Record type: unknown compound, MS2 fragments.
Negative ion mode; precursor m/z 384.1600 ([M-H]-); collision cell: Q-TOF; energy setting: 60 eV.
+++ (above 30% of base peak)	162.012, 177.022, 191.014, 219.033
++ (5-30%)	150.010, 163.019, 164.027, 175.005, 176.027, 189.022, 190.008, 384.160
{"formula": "C20H24ClN5O", "smiles": "Cn1cc(CN2CCCN(C(=O)Cc3c[nH]c4ccc(Cl)cc34)CC2)cn1", "name": "2-(5-chloro-1H-indol-3-yl)-1-{4-[(1-methyl-1H-pyrazol-4-yl)methyl]-1,4-diazepan-1-yl}ethan-1-one"}
